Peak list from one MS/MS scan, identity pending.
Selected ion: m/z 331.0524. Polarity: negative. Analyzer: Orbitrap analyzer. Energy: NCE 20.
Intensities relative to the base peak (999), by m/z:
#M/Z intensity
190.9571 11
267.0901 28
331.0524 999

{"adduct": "[M-H]-", "formula": "C13H17ClN2O4S", "smiles": "CC1CCC(NS(=O)(=O)c2ccc(Cl)c([N+](=O)[O-])c2)CC1"}
